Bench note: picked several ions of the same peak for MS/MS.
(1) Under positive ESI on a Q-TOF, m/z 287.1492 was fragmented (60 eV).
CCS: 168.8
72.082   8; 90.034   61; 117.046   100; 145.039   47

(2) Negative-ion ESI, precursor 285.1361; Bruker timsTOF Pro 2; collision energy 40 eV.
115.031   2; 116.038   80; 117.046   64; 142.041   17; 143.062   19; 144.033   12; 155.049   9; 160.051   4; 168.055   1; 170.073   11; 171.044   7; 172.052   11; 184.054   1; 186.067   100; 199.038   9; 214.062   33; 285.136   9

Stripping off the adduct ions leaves 286.1419 from 287.1492 as [M+H]+, 286.1434 from 285.1361 as [M-H]-.
1. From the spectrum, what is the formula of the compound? C15H18N4O2
2. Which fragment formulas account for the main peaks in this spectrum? from the [M+H]+ precursor, 145.039 C8H5N2O+, 117.046 C7H5N2+, 90.034 C6H4N+, 72.082 C4H10N+
3. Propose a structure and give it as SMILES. CC(NC(=O)c1ccc2cn[nH]c2c1)C(=O)N1CCCC1
